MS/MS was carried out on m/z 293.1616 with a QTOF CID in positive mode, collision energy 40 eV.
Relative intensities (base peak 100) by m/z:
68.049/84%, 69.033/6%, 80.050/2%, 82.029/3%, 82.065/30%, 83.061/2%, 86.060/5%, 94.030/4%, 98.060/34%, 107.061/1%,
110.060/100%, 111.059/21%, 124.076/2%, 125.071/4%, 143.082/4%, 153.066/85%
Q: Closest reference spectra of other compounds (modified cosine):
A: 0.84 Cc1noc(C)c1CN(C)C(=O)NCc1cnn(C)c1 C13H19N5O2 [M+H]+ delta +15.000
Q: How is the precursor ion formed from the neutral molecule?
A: [M+H]+
Q: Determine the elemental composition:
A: C14H20N4O3
Q: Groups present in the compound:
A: urea
Q: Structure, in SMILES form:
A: Cc1noc(C)c1CNC(=O)N(C)Cc1c(C)noc1C
